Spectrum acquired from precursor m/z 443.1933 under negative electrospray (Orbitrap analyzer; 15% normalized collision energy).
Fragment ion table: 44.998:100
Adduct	[M+HCOO]-
Formula	C21H26N4O4
Smiles	COc1ccc(CNC(=O)NCC(c2ccco2)n2nc(C)cc2C)cc1OC
